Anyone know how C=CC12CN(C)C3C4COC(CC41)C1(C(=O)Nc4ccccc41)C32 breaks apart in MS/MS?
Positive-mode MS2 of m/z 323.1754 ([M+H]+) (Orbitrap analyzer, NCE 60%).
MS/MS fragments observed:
[44.0493 53] <C2H6N+>
[70.0648 1000] <C4H8N+>
[91.0539 43] <C7H7+>
[117.0696 58] <C9H9+>
[131.0852 51] <C10H11+>
[146.0597 50] <C9H8NO+>
[158.0597 39] <C10H8NO+>
[195.0677 98] <C13H9NO+>
[196.0753 50] <C13H10NO+>
[208.0756 36]
[210.0913 47] <C14H12NO+>
[236.1068 168] <C16H14NO+>
